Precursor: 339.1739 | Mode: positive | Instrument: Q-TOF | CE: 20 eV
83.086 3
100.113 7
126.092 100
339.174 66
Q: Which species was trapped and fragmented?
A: [M+H]+
Q: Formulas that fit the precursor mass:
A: C17H26N2O3S (+0.6 ppm), C12H21F3N6O2 (-3.5 ppm), C15H23FN6S (-6.7 ppm); 42 CHNOPSFCl formulas within 10 ppm
Q: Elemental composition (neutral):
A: C17H26N2O3S
Q: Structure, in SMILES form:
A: C(Cc1ccccc1)S(=O)(=O)CCNC(=O)N1CCC(C)CC1
